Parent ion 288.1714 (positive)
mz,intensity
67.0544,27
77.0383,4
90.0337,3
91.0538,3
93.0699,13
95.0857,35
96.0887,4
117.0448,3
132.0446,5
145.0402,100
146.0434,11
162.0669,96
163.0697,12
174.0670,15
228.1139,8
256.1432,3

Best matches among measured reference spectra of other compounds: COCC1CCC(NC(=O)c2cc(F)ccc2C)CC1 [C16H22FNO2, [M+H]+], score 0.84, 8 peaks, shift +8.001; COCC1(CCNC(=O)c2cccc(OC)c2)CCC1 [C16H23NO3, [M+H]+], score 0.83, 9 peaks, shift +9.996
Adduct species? [M+H]+
Provide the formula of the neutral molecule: C16H21N3O2
Which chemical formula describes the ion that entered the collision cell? C16H22N3O2+
RDBE: 8
Report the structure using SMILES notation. COCCC1(CNc2nc3ccccc3c(=O)[nH]2)CCC1
Which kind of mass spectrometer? Bruker timsTOF Pro 2
Which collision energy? 40 eV
Collision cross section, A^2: 165.1
